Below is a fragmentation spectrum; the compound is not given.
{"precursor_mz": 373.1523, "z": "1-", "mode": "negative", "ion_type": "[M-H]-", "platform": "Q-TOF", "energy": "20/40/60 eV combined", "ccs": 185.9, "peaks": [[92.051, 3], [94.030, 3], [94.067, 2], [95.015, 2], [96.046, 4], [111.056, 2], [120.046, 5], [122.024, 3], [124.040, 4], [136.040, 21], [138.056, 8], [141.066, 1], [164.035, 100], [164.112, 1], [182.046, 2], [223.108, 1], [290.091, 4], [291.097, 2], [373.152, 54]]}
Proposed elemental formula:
C18H22N4O5
Functional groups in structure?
amide; phenol; pyridine; morpholine
In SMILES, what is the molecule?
Cc1cc(O)cc(=O)n1CC(=O)N1CCOC(C)C1c1nc(C2CC2)no1
